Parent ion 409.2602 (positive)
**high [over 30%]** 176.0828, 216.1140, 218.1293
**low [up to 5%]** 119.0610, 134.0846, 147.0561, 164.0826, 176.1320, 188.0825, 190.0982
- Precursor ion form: [M+H]+
- Molecular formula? C24H32N4O2
- Annotate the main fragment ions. 218.1293 C12H16N3O+; 216.1140 C12H14N3O+; 176.1320 C11H16N2+; 176.0828 C9H10N3O+; 147.0561 C8H7N2O+
- Proposed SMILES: Cc1cc(CNC(=O)N2CCOC(CCc3ccccc3)C2)cc(N2CCCC2)n1
- Instrument: Bruker timsTOF Pro 2
- CE: 60 eV
- Collision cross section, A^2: 202.4
